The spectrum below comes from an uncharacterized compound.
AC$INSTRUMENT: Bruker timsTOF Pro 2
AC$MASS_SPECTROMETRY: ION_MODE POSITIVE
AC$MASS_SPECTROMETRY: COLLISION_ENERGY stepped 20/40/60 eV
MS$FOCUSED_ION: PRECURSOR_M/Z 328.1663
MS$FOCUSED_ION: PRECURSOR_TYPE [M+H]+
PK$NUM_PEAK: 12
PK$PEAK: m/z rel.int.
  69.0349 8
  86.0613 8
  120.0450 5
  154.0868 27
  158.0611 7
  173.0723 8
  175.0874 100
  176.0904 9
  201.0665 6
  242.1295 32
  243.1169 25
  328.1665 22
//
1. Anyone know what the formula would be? C18H21N3O3
2. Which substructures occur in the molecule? amide; benzene ring
3. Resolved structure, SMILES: Cc1cnc(-c2cccc(NC(=O)CCCNC(=O)C3CC3)c2)o1
